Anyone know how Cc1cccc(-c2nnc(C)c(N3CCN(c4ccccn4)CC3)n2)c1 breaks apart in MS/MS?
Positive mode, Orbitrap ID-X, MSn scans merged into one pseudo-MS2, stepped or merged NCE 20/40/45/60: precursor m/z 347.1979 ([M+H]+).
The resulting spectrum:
51.023 6
78.034 19
96.044 48
118.065 10
131.060 8
132.068 9
147.091 100
148.087 7
173.082 17
200.118 14
227.129 46
347.198 52
